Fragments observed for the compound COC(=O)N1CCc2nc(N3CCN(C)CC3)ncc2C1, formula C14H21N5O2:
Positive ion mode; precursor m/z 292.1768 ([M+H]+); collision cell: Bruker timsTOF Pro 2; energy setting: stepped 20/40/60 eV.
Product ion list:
[80.050]=5 "C5H6N+"; [107.062]=4 "C6H7N2+"; [121.076]=7 "C7H9N2+"; [148.087]=79 "C8H10N3+"; [160.087]=4 "C9H10N3+"; [174.103]=5 "C10H12N3+"; [175.100]=3 "C9H11N4+"; [203.093]=35 "C10H11N4O+"; [229.109]=2 "C12H13N4O+"; [235.120]=100 "C11H15N4O2+"; [261.135]=2 "C13H17N4O2+"; [292.177]=62 "C14H22N5O2+"
Collision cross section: 177.8
